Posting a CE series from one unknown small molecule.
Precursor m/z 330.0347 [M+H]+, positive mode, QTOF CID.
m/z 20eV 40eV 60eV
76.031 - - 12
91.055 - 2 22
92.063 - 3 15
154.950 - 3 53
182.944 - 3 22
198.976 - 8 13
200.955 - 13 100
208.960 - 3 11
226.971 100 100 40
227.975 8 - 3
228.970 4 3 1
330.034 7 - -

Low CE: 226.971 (C9H8BrO2+) most intense. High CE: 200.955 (C7H6BrO2+) most intense.
Question: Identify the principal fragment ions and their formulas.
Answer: 226.971 C9H8BrO2+, 208.960 C9H6BrO+, 200.955 C7H6BrO2+, 198.976 C8H8BrO+, 182.944 C7H4BrO+, 154.950 C6H4Br+, 92.063 C7H8+, 91.055 C7H7+
Question: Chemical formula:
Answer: C13H16BrNO4
Question: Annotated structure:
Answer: CN(CCC(=O)O)Cc1cc2c(cc1Br)OCCO2
